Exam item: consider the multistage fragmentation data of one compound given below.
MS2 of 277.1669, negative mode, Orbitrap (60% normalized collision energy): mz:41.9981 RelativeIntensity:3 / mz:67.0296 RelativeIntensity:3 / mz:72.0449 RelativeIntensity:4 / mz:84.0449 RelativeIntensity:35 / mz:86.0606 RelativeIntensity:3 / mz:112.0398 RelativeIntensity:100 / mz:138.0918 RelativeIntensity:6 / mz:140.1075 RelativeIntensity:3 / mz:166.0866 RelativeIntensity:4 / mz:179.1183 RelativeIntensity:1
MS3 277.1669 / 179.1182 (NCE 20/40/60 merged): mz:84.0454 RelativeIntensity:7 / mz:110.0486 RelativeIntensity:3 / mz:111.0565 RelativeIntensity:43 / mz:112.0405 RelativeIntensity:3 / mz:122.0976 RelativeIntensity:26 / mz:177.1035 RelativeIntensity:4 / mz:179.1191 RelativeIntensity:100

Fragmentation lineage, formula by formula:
C14H21N4O2-, minus C4H6N2O gives C10H15N2O-
adduct: [M-H]-
formula: C14H22N4O2
smiles: CN(Cc1ccn[nH]1)C(=O)CCC(=O)NC1CCCC1
